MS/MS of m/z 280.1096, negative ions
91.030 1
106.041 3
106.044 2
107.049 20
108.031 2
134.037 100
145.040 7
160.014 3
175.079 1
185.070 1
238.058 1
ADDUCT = [M-H]-
FORMULA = C16H15N3O2
FRAGMENTS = 160.014 C7H2N3O2-, 145.040 C8H5N2O-, 134.037 C6H4N3O-, 107.049 C7H7O-
RDBE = 11
GROUPS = amide, benzene ring, pyridine
SMILES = O=C(Nc1ccc(NC(=O)C2CC2)cn1)c1ccccc1
INSTRUMENT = Bruker timsTOF Pro 2
COLLISION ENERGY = 60 eV
CCS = 174.1
